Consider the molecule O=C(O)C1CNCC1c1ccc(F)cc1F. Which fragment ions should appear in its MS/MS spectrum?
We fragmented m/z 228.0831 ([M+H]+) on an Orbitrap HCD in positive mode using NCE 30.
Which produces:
> 55.018 73 C3H3O+
> 127.035 59 C7H5F2+
> 153.051 113 C9H7F2+
> 156.062 113 C8H8F2N+
> 162.071 24 C10H9FN+
> 165.051 222 C10H7F2+
> 168.062 161 C9H8F2N+
> 180.062 56 C10H8F2N+
> 181.046 263 C10H7F2O+
> 182.078 923 C10H10F2N+
> 210.073 999 C11H10F2NO+
> 228.083 115 C11H12F2NO2+
